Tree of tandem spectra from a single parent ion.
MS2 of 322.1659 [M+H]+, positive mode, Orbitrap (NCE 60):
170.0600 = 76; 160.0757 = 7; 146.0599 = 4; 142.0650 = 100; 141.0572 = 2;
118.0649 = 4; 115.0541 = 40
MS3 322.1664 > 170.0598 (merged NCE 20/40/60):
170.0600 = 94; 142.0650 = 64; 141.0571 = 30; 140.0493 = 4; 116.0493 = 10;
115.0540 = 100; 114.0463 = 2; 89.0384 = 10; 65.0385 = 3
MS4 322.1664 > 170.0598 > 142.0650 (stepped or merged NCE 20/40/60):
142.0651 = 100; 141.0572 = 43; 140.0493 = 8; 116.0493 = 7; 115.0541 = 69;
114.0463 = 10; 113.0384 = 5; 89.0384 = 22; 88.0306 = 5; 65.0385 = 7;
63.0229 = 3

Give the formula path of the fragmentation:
C18H20N5O+ -(C7H12N4)-> C11H8NO+ -(CO)-> C10H8N+
Deduce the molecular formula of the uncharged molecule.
C18H19N5O
Write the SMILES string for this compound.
O=C(c1ccc(-n2cccc2)cc1)N1CCCC1Cn1nccn1
